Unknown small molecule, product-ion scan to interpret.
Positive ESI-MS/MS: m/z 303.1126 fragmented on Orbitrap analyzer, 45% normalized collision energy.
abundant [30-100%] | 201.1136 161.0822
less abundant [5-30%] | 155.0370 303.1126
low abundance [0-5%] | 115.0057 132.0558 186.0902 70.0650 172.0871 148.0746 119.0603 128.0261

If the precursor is [M+H]+, then M = 303.1126 - 1.0073 = 302.1053 Da.
At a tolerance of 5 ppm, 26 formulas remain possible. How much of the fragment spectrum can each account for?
C9H12F2N8O2 +0.6 ppm, 100%
C10H16FN6O2P -1.0 ppm, 100%
C14H15ClN6 +2.2 ppm, 100%
C12H11FN8O +4.4 ppm, 100%
C7H17F2N6O3P -4.8 ppm, 88%
Fragment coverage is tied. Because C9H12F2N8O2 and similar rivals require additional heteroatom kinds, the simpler C14H15ClN6 is chosen (+2.2 ppm; RDBE 10).
Product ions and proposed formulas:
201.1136 C11H13N4+, loss of C3H3ClN2
161.0822 C8H9N4+, loss of C6H7ClN2
155.0370 C7H8ClN2+, loss of C7H8N4
115.0057 C4H4ClN2+, loss of C10H12N4
Annotated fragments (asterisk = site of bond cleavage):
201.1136 *CC1CN(c2ncnc3c2ccn3C)C1
155.0370 *CC(C*)Cn1cc(Cl)cn1
115.0057 *Cn1cc(Cl)cn1
Compound: Cn1ccc2c(N3CC(Cn4cc(Cl)cn4)C3)ncnc21; Formula: C14H15ClN6
